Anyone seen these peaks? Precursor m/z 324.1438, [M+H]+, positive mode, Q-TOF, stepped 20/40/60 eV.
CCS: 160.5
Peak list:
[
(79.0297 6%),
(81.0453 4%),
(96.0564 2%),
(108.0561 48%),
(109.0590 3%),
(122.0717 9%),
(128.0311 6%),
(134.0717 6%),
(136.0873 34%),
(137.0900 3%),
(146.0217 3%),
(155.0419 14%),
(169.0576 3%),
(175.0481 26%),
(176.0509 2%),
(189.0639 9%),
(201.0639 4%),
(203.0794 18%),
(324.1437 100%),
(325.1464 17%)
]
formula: C15H16F3N5
smiles: c1cc(N2CCCN(c3ncccn3)CC2)nc(C(F)(F)F)c1
name: 1-(pyrimidin-2-yl)-4-[6-(trifluoromethyl)pyridin-2-yl]-1,4-diazepane
